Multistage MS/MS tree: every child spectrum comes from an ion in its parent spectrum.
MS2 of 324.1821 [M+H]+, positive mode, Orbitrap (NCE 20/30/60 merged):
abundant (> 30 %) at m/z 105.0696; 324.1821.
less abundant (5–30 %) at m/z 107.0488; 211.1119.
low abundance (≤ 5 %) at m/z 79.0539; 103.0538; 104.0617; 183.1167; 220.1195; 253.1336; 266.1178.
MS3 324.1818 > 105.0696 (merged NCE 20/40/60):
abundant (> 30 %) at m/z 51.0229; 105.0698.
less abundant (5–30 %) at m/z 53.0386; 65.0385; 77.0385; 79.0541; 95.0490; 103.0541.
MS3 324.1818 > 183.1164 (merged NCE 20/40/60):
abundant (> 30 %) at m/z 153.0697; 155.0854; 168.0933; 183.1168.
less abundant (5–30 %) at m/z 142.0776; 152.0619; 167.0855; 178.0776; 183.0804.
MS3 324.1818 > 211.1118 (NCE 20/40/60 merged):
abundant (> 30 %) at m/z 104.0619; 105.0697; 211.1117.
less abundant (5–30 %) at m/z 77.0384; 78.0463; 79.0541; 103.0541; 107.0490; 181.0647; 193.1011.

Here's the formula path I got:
C18H22N5O+ -(C10H13N5O)-> C8H9+
C18H22N5O+ -(C4H7N5O)-> C14H15+
C18H22N5O+ -(C3H7N5)-> C15H15O+
FORMULA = C18H21N5O
SMILES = CCn1nnnc1NCc1cccc(OCc2ccc(C)cc2)c1
